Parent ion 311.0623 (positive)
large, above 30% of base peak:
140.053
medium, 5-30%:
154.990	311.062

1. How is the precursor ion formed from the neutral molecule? [M+H]+
2. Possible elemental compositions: C14H15ClN2O2S (+2.4 ppm), C12H11F5N2S (-4.2 ppm), C8H17ClF2N2O4S (-5.0 ppm), C16H16Cl2O2 (+7.4 ppm), C11H11ClN6O3 (-10.0 ppm); 83 CHNOPSFCl formulas within 10 ppm
3. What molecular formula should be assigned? C14H15ClN2O2S
4. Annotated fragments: 154.990 C7H4ClO2+; 140.053 C7H10NS+
5. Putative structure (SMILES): CCC(NC(=O)c1ccc(O)c(Cl)c1)c1ncc(C)s1
6. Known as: 3-chloro-4-hydroxy-N-[1-(5-methyl-1,3-thiazol-2-yl)propyl]benzamide
7. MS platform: Bruker timsTOF Pro 2
8. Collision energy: 20 eV
9. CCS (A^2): 171.9
